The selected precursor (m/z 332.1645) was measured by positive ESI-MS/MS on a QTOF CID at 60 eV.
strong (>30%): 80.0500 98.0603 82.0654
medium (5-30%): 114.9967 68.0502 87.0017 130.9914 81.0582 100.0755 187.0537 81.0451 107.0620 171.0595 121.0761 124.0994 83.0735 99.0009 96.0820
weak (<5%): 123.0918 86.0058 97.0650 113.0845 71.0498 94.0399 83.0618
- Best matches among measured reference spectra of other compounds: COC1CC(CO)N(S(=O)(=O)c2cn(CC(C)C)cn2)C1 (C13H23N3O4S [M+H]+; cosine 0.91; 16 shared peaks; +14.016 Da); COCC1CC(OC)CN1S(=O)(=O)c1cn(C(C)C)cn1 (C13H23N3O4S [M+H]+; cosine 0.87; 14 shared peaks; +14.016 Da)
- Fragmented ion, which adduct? [M+H]+
- What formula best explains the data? C14H25N3O4S
- Determine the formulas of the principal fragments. 130.9914 C3H3N2O2S+; 114.9967 C3H3N2OS+; 98.0603 C5H8NO+; 87.0017 C2H3N2S+; 82.0654 C5H8N+; 81.0582 C5H7N+; 80.0500 C5H6N+; 68.0502 C4H6N+
- Can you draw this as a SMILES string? COCC1CC(OC)CN1S(=O)(=O)c1cn(CC(C)C)cn1
- Proper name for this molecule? 4-{[(2S,4R)-4-methoxy-2-(methoxymethyl)pyrrolidin-1-yl]sulfonyl}-1-(2-methylpropyl)-1H-imidazole
